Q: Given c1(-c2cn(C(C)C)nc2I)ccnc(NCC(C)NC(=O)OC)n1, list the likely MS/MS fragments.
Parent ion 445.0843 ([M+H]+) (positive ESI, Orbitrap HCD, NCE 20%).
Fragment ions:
116.070:9[C5H10NO2+] 136.075:25 137.078:12 330.021:4[C10H13IN5+] 370.051:6[C13H17IN5+] 413.058:13[C14H18IN6O+] 445.084:100[C15H22IN6O2+]
